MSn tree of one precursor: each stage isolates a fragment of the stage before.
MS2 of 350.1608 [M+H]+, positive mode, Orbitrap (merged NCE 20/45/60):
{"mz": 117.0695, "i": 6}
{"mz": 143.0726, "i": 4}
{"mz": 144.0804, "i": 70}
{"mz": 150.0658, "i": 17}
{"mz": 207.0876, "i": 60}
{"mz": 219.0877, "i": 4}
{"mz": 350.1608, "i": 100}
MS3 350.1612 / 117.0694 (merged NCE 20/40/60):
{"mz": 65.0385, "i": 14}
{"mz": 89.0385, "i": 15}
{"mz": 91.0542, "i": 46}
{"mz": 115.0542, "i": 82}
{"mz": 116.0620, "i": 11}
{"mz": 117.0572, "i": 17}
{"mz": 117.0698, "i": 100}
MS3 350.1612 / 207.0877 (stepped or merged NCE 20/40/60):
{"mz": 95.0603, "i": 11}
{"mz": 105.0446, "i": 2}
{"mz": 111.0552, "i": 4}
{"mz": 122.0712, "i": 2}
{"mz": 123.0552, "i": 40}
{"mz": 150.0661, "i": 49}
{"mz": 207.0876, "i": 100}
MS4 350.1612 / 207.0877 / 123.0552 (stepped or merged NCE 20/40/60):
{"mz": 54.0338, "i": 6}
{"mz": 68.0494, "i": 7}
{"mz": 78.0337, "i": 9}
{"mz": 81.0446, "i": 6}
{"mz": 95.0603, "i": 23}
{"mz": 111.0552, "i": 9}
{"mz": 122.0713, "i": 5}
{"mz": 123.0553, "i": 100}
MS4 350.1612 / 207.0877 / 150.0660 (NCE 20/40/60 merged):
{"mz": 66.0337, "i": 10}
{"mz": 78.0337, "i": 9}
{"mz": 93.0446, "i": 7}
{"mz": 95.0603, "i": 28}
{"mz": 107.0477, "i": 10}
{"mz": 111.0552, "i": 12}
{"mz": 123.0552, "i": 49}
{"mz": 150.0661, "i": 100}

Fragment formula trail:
C19H20N5O2+, minus C10H9N gives C9H11N4O2+, minus C2H3NO gives C7H8N3O+
Which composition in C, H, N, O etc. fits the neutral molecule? C19H19N5O2
Which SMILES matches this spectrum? Cn1c(=O)c2c(NCCc3c[nH]c4ccccc34)ccnc2n(C)c1=O
